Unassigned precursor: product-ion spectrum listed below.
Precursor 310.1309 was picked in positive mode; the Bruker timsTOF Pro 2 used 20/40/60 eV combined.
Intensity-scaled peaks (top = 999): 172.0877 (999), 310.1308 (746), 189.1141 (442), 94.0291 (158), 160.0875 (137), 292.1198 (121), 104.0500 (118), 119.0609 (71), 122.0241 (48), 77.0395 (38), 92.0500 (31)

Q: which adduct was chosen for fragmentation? [M+H]+. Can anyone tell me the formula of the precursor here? C16H16N5O2+. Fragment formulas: 292.1198 C16H14N5O+; 189.1141 C10H13N4+; 172.0877 C10H10N3+; 160.0875 C9H10N3+; 94.0291 C5H4NO+. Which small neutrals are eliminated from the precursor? H2O (water) to 292.1198. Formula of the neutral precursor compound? C16H15N5O2. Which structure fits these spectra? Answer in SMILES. O=C(NCCc1nc(-c2ccccc2)n[nH]1)c1ncccc1O.
